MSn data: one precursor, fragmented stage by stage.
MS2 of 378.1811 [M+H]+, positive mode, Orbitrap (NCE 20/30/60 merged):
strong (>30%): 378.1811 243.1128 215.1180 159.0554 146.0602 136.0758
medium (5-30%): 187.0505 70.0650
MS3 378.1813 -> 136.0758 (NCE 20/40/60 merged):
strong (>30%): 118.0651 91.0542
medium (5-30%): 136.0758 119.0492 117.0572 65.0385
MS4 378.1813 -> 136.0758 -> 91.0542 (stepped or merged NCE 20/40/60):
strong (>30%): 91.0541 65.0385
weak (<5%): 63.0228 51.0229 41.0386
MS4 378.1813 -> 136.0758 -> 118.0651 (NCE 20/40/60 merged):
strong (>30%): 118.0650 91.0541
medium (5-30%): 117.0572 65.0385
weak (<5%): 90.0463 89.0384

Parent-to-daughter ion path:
C22H24N3O3+ -(C14H14N2O2)-> C8H10NO+ -(CH3NO)-> C7H7+
C22H24N3O3+ -(C14H14N2O2)-> C8H10NO+ -(H2O)-> C8H8N+
{"formula": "C22H23N3O3", "name": "EiM08-38448", "smiles": "CC(C)Cn1nc(CC(=O)NCC(=O)c2ccccc2)c2ccccc2c1=O"}
